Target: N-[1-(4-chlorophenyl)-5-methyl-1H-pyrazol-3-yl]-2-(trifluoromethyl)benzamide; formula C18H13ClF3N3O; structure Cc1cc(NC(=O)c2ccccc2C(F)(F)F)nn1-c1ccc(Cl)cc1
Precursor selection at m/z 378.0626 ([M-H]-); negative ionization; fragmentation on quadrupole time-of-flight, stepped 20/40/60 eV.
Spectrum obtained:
S over 30%:
145.0266; 232.0261; 378.0631
M 5 to 30%:
339.0526
W up to 5%:
122.0341; 190.0431; 217.0074; 338.0511
CCS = 267.3
